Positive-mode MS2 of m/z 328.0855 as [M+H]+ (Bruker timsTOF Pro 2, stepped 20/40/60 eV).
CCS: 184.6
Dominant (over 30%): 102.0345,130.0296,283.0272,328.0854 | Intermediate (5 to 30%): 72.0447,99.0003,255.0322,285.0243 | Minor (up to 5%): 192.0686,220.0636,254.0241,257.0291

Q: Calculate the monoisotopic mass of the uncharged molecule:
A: 327.0775
Q: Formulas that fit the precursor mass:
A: C10H13F4N5OS (+1.6 ppm), C17H14ClN3O2 (+2.4 ppm), C9H18ClN5O4S (+4.3 ppm), C10H18F5NOS2 (+9.9 ppm); 73 CHNOPSFCl formulas within 10 ppm
Q: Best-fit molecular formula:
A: C17H14ClN3O2
Q: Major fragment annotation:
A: 283.0272 C15H8ClN2O2+; 255.0322 C14H8ClN2O+; 130.0296 C8H4NO+; 102.0345 C7H4N+; 72.0447 C3H6NO+
Q: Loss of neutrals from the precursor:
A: C2H7N (dimethylamine or ethylamine) to 283.0272
Q: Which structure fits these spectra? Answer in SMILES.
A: CN(C)C(=O)c1cc(NC(=O)c2cccc(C#N)c2)ccc1Cl
